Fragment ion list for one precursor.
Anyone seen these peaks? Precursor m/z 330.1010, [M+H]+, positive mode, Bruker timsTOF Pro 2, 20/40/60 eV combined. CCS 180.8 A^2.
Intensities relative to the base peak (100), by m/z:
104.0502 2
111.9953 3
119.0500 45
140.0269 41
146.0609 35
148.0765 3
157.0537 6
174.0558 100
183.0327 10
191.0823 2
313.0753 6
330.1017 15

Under [M+H]+, neutral M equals 330.1010 - 1.0073 = 329.0937 Da.
Accurate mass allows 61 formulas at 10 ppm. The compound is C17H16ClN3O2 (+1.9 ppm, 11 rings plus double bonds).
Assign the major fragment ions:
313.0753 C17H14ClN2O2+, loss of ammonia (H3N)
183.0327 C8H8ClN2O+, loss of C9H9NO
174.0558 C10H8NO2+, loss of C7H9ClN2
157.0537 C7H10ClN2+, loss of C10H7NO2
146.0609 C9H8NO+, loss of C8H9ClN2O
140.0269 C7H7ClN+, loss of C10H10N2O2
Fragment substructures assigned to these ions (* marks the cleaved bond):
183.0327 *C(=O)NC(C)c1ccc(Cl)cn1
174.0558 *C(=O)c1cc2cc(OC)ccc2[nH]1
157.0537 *NC(C)c1ccc(Cl)cn1
146.0609 *c1cc2cc(OC)ccc2[nH]1
The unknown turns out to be N-[(1S)-1-(5-chloropyridin-2-yl)ethyl]-5-methoxy-1H-indole-2-carboxamide; its formula is C17H16ClN3O2 and its SMILES is [nH]1c(C(=O)NC(C)c2ccc(Cl)cn2)cc2cc(OC)ccc12.
Can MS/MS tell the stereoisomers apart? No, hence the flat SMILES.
